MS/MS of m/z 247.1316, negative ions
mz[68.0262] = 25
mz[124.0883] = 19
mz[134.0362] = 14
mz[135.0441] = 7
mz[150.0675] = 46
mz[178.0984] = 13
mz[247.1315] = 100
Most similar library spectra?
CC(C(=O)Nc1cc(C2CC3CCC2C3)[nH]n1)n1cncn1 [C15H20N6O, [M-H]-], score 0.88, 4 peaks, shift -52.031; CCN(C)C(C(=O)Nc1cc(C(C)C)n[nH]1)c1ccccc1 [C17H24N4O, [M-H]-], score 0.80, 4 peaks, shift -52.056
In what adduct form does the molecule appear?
[M-H]-
Formula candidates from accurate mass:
C11H16N6O (+1.3 ppm), C9H21N4O2P (-5.4 ppm), C13H25ClS (+9.4 ppm), C15H20O3 (-9.5 ppm); 12 CHNOPSFCl formulas within 10 ppm
Which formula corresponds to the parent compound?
C11H16N6O
Q: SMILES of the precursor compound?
CC(C)c1cc(NC(=O)C(C)n2cncn2)[nH]n1
Instrument:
Bruker timsTOF Pro 2
CE:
20/40/60 eV combined
Collision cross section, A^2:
160.2
